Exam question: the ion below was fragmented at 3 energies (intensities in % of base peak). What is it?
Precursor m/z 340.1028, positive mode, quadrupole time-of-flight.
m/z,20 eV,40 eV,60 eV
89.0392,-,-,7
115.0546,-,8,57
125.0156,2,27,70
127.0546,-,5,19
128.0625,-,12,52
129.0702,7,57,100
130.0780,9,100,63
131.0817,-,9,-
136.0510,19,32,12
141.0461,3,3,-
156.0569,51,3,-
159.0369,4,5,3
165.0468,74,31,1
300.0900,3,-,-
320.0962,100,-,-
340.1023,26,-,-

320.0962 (C16H16ClFN3O+) rules the low-energy spectrum, and 129.0702 (C10H9+) rules the high-energy one.
- Determine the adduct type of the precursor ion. [M+H]+
- Composition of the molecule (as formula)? C16H16ClF2N3O
- Assigned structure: Cn1cc(C(=O)NC2CC(c3ccccc3Cl)C2)c(C(F)F)n1
